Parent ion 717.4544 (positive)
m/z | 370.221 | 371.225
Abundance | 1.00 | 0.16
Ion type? [2M+Na]+
Candidate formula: C18H29N5O2
Fragment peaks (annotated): 370.221 C18H29N5NaO2+
Instrument: Bruker timsTOF Pro 2
Which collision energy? 60 eV
Collision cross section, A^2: 275.9
